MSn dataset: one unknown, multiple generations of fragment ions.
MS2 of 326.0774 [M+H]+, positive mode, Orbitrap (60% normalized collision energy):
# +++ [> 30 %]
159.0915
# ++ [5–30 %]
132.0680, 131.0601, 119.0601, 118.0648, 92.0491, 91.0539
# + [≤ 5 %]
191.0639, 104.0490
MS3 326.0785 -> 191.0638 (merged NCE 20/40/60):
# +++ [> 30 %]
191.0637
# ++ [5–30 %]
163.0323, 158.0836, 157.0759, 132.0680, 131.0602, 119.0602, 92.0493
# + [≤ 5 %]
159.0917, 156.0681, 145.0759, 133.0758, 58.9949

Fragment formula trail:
C17H16N3S2+ -(C7H5NS)-> C10H11N2S+
formula: C17H15N3S2
smiles: CCn1c(CSc2nc3ccccc3s2)nc2ccccc21
